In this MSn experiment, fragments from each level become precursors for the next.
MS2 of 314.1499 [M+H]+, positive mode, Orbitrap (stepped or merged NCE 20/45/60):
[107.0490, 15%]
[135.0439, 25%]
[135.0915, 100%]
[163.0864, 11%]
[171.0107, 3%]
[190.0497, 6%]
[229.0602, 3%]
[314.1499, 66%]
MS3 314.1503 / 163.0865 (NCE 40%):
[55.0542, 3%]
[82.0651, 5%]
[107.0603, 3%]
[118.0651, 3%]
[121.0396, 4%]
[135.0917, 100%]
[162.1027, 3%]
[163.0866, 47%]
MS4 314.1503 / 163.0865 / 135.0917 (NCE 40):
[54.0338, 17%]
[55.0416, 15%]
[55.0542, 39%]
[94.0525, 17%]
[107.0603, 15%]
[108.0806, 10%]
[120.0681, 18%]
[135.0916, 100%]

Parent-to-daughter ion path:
C17H20N3O3+, minus C8H9NO2 gives C9H11N2O+, minus CO gives C8H11N2+
Q: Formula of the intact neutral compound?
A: C17H19N3O3
Q: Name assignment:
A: 4-[(2-{5H,6H,7H,8H-imidazo[1,2-a]pyridin-2-yl}acetamido)methyl]benzoic acid
Q: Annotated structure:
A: O=C(Cc1cn2c(n1)CCCC2)NCc1ccc(C(=O)O)cc1
